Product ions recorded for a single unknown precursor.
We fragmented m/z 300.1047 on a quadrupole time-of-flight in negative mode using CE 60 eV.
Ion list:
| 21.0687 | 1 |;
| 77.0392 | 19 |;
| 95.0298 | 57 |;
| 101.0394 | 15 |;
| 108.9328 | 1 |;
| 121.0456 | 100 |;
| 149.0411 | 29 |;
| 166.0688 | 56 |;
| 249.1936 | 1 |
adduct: [M-H]-
formula: C17H16FNO3
smiles: O=C(CCc1ccc(F)cc1)NCc1ccc(C(=O)O)cc1
